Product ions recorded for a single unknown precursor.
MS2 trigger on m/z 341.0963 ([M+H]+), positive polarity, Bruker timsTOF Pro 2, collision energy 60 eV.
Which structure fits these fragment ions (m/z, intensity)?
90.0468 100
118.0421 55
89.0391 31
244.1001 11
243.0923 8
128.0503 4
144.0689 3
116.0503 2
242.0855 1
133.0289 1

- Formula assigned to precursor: C18H17N2O3S+
- Calculated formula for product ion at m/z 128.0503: C9H6N+
- Proposed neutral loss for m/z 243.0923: CH6O3S
- Proposed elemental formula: C18H16N2O3S
- Substructures: amide; benzene ring; pyridine
- Annotation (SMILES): CS(=O)(=O)Cc1ccc(C(=O)Nc2cccc3cccnc23)cc1
